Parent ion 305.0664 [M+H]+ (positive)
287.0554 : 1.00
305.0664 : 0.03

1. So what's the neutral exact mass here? 304.0583
2. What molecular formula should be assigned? C15H12O7
3. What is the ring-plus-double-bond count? 10
4. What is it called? 8-hydroxy-7-methoxy-3-methyl-10-oxo-1H-pyrano[4,3-b]chromene-9-carboxylic acid
5. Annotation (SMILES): c12c(C(=O)O)c(O)c(OC)cc1oc1c(c2=O)COC(C)=C1
6. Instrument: Orbitrap ID-X
7. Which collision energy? 20% (normalized)
